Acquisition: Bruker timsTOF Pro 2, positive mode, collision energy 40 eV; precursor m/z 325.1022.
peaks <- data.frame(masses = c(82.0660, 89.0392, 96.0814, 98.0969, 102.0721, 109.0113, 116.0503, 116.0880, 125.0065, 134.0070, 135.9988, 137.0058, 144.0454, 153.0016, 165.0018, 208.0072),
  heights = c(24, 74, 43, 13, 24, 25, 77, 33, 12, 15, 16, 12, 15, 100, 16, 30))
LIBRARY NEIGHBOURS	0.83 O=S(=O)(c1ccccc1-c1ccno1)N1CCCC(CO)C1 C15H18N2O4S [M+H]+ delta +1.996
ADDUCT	[M+H]+
NEUTRAL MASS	324.0944
CANDIDATE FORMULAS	C11H20ClF3O5 (-0.7 ppm), C13H11F3N6O (+0.9 ppm), C15H17FN2O3S (+1.6 ppm), C10H21ClN6S2 (-2.6 ppm), C11H16N8S2 (+3.1 ppm); 75 CHNOPSFCl formulas within 10 ppm
FORMULA	C15H17FN2O3S
PRECURSOR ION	C15H18FN2O3S+
SMILES	CC1(F)CCCN(S(=O)(=O)c2ccccc2-c2ccno2)C1
